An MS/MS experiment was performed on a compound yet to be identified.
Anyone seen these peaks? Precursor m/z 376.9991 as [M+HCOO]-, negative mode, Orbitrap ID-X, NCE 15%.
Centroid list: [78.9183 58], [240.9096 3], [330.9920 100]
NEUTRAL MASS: 332.0008
DIAGNOSTIC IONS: 78.9183 = bromide
FORMULA: C11H13BrN2O5
NAME: Brivudine
SMILES: O=c1[nH]c(=O)n(C2CC(O)C(CO)O2)cc1C=CBr
